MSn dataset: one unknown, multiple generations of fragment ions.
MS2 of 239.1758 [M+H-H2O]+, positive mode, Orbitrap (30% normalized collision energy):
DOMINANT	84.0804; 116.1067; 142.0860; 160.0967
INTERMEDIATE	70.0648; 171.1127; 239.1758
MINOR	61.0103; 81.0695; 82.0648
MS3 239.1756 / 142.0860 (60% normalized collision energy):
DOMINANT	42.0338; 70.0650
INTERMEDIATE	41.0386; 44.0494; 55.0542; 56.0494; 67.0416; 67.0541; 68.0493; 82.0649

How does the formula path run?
C13H23N2O2+, minus C6H11N gives C7H12NO2+
Question: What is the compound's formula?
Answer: C13H24N2O3
Question: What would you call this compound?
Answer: N-[2-(1-hydroxycyclobutyl)ethyl]-3-methoxypiperidine-1-carboxamide
Question: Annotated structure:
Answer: COC1CCCN(C(=O)NCCC2(O)CCC2)C1
